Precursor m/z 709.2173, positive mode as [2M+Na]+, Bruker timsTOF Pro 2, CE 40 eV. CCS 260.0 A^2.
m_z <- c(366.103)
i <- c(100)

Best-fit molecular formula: C18H15F2N3O2.
